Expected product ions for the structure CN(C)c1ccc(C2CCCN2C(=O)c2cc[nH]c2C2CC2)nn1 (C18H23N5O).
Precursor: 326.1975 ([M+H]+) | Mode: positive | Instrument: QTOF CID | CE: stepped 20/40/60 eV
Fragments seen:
70.0656(4);77.0390(8);79.0546(13);106.0659(42);124.0877(13);133.0780(5);134.0609(21);150.1034(2);161.0950(4);164.1191(15);174.1033(2);176.1189(42);193.1455(100);219.1247(3);326.1978(20)
Collision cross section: 180.6
